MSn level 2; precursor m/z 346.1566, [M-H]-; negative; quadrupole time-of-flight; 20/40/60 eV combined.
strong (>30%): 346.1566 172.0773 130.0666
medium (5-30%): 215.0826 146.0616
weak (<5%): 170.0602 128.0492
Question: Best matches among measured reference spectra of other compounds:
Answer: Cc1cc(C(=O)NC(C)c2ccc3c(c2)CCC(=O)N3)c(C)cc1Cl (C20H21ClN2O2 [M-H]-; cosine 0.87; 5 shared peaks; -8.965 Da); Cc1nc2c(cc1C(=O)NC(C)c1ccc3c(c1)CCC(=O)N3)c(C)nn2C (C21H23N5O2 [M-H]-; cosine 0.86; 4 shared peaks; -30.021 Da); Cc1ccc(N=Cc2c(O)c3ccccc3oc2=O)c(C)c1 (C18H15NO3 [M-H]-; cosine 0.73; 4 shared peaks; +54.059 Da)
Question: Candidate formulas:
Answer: C21H21N3O2 (+1.4 ppm), C15H23F2N3O4 (-5.1 ppm), C12H24F3N3O5 (-8.4 ppm); 51 CHNOPSFCl formulas within 10 ppm
Question: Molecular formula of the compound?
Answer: C21H21N3O2
Question: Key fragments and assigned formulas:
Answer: 172.0773 C11H10NO-, 146.0616 C9H8NO-, 130.0666 C9H8N-
Question: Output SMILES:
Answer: CC(NC(=O)c1cc2ccccc2n1C)c1ccc2c(c1)CCC(=O)N2
